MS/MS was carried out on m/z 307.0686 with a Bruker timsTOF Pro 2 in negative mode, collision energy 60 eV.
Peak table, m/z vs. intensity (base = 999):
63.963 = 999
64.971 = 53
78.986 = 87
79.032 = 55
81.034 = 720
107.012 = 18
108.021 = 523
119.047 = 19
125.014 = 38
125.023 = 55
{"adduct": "[M-H]-", "formula": "C10H14F2N4O3S", "smiles": "C1CN(C(=O)Nc2cnn(CC(F)F)c2)CCS1(=O)=O", "name": "N-[1-(2,2-difluoroethyl)-1H-pyrazol-4-yl]-1,1-dioxo-1lambda6-thiomorpholine-4-carboxamide"}
